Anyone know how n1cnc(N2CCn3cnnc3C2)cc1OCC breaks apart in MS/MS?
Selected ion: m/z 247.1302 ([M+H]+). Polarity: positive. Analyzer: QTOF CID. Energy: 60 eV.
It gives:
HIGH (above 30% of base peak)	68.014; 94.029; 138.067
MID (5-30%)	70.041; 79.030; 81.046; 82.041; 93.045; 95.026; 96.032; 96.056; 108.056; 109.040; 110.072; 111.056; 121.040; 123.067; 136.051; 165.077
Collision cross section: 161.0
